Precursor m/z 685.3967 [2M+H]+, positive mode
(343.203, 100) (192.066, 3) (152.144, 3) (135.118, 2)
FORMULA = C20H26N2O3
SMILES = CCC(=O)Nc1ccc(O)c(C(=O)N2CC3CC4CC(C3)CC2C4)c1
INSTRUMENT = Bruker timsTOF Pro 2
COLLISION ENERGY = 60 eV
CCS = 261.9
